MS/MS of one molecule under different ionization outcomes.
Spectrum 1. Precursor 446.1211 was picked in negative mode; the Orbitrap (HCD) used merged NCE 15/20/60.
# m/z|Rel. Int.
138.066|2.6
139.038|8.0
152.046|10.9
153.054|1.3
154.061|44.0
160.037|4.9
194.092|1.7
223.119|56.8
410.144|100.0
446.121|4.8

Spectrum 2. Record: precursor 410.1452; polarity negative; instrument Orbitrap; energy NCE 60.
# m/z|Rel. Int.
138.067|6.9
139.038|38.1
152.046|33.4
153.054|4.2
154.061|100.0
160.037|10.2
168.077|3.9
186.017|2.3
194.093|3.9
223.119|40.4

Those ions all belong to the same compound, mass 411.1517 from 446.1211 as [M+Cl]-; 411.1525 from 410.1452 as [M-H]-.
1. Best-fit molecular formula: C18H20F3N5O3
2. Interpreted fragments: from the [M-H]- precursor, 223.119 C10H15N4O2-, 194.093 C9H12N3O2-
3. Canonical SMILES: O(C)c1cc(N2CCN(C(=O)Nc3cccc(C(F)(F)F)c3)CC2)nc(OC)n1
